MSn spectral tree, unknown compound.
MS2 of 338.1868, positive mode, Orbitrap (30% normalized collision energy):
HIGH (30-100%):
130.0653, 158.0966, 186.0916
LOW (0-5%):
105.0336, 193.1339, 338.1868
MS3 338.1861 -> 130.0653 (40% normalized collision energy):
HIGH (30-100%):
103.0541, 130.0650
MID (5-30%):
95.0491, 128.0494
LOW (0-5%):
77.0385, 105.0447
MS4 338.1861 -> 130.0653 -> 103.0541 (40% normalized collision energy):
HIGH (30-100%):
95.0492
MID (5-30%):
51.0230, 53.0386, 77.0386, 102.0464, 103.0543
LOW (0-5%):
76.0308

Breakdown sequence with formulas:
C20H24N3O2+ -(C11H16N2O2)-> C9H8N+ -(CHN)-> C8H7+
{"adduct": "[M+H]+", "formula": "C20H23N3O2", "smiles": "N(C)(CCCc1cc(-c2ccccc2)no1)C(=O)C1(C#N)CCCC1"}
